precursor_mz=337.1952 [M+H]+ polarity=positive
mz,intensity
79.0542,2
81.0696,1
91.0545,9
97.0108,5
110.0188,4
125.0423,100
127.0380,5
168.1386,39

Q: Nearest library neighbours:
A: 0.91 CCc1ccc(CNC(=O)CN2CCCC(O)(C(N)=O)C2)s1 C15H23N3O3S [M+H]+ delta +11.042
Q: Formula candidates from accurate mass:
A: C26H24 (+0.4 ppm), C18H28N2O2S (+2.3 ppm), C11H25FN8OS (+6.9 ppm), C17H27F3O3 (-9.8 ppm); 32 CHNOPSFCl formulas within 10 ppm
Q: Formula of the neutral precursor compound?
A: C18H28N2O2S
Q: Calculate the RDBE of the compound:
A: 6
Q: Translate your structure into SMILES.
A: CCc1ccc(CNC(=O)CN2CCC3(CCOCC3)CC2)s1
Q: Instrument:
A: Bruker timsTOF Pro 2
Q: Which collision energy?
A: 40 eV
Q: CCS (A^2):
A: 192.5
